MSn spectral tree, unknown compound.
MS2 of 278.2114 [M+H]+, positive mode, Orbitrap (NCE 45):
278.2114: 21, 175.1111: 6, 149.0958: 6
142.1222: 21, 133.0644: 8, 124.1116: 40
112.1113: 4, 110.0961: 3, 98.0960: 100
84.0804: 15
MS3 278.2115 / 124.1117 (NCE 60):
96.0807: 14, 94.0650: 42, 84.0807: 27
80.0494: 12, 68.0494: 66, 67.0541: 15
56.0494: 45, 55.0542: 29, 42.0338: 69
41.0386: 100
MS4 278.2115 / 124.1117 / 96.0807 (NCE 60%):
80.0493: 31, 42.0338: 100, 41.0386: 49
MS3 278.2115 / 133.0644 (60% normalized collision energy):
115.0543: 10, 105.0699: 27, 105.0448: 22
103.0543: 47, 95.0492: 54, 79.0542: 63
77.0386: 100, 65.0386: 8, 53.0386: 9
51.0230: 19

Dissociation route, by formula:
C17H28NO2+, minus C9H14O2 gives C8H14N+, minus C2H4 gives C6H10N+
C17H28NO2+, minus C8H19NO gives C9H9O+
1. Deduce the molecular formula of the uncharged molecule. C17H27NO2
2. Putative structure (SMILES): C(Oc1ccc(CCC)cc1)C(O)CN1CCCCC1
